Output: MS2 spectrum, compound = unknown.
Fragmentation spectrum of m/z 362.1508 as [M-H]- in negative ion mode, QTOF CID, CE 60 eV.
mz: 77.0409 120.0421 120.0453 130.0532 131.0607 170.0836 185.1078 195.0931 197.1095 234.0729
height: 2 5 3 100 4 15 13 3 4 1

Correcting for [M-H]-, the parent compound comes out at 362.1508 + 1.0073 = 363.1581 Da.
67 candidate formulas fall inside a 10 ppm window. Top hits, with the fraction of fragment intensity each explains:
C11H19F2N9O3 +0.5 ppm, 99%
C21H21N3O3 -0.6 ppm, 99%
C14H18FN9O2 +3.7 ppm, 100%
C18H22FN3O4 -3.7 ppm, 99%
C11H22FN9O2S -5.6 ppm, 100%
Parsimony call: C21H21N3O3 (-0.6 ppm, RDBE 13) beats C14H18FN9O2, which covers the fragments equally but needs more heteroatom kinds.
Annotated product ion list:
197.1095 C13H13N2-, loss of C8H7NO3
185.1078 C12H13N2-, loss of C9H7NO3
131.0607 C8H7N2-, loss of C13H13NO3
Interpreted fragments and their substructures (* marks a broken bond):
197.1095 *CCC(CC*)Cc1nc2ccccc2[nH]1
131.0607 *Cc1nc2ccccc2[nH]1
Record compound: 4-{4-[(1H-1,3-benzodiazol-2-yl)methyl]piperidine-1-carbonyl}benzoic acid [C21H21N3O3] O=C(O)c1ccc(C(=O)N2CCC(Cc3nc4ccccc4[nH]3)CC2)cc1
